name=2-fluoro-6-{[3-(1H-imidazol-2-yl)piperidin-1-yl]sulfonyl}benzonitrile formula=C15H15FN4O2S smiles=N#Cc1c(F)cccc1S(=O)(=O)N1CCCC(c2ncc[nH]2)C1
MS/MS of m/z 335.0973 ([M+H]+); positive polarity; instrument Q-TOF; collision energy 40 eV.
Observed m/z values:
68.0502 = 2 / 69.0461 = 6 / 81.0455 = 4 / 83.0736 = 16 / 95.0608 = 100 / 107.0608 = 3 / 108.0686 = 11 / 109.0764 = 10 / 119.0605 = 2 / 121.0768 = 27 / 123.0796 = 7 / 123.0915 = 3 / 135.0923 = 8 / 150.1033 = 31 / 183.9866 = 2 / 253.0442 = 3 / 335.0984 = 66
